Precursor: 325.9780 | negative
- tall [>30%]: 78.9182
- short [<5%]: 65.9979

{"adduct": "[M-H]-", "formula": "C11H10BrN3O4", "precursor_ion": "C11H9BrN3O4-", "rdbe": "8", "smiles": "Cn1c(NC(=O)c2ccc(Br)o2)cc(=O)n(C)c1=O", "name": "5-bromo-N-(1,3-dimethyl-2,6-dioxo-1,2,3,6-tetrahydro-4-pyrimidinyl)-2-furamide", "instrument": "Orbitrap ID-X", "collision_energy": "NCE 60"}
